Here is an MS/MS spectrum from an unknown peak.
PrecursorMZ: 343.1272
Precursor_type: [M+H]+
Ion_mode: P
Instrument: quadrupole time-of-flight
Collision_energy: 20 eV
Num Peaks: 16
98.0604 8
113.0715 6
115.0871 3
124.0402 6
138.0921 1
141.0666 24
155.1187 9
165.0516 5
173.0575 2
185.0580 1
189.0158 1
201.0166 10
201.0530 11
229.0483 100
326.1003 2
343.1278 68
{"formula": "C16H17F3N2O3", "groups": "amide, benzene ring, pyrrolidine, trifluoromethyl", "name": "1-[2-(prop-2-en-1-yloxy)-5-(trifluoromethyl)benzoyl]pyrrolidine-3-carboxamide", "smiles": "C=CCOc1ccc(C(F)(F)F)cc1C(=O)N1CCC(C(N)=O)C1"}
